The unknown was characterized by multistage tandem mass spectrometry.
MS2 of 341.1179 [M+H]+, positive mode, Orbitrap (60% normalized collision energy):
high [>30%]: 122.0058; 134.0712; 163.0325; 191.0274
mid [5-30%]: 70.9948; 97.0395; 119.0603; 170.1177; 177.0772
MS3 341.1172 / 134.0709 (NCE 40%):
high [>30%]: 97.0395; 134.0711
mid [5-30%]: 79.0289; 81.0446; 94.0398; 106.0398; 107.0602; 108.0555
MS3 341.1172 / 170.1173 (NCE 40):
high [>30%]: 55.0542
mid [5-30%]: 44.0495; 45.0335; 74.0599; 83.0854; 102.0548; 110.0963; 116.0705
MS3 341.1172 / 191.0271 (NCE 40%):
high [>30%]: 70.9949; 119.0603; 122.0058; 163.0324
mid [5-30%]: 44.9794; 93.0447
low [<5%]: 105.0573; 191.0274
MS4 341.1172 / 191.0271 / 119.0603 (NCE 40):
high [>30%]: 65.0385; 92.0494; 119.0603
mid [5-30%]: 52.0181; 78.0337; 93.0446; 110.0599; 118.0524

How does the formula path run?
C16H17N6OS+, minus C9H9N3OS gives C7H8N3+
C16H17N6OS+, minus C7H10N4 gives C9H7N2OS+, minus C2OS gives C7H7N2+
Q: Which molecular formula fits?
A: C16H16N6OS
Q: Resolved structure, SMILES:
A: Cc1nc(-n2cccc2)sc1C(=O)N1CC(Nc2ncccn2)C1
